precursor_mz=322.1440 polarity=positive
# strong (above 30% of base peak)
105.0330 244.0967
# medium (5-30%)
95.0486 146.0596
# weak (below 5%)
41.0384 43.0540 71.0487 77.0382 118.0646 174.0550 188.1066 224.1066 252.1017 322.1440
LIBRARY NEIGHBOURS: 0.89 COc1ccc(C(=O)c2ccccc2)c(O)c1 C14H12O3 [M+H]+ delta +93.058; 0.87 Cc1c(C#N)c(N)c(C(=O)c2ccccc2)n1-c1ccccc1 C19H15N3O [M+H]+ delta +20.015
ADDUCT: [M+H]+
FORMULA: C20H19NO3
CLASS: Organic oxygen compounds > Organooxygen compounds
GROUPS: amide; ketone; benzene ring; furan
SMILES: Cc1c(C(=O)c2ccccc2)oc2cc(NC(=O)C(C)C)ccc12
INSTRUMENT: Orbitrap ID-X
COLLISION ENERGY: NCE 45
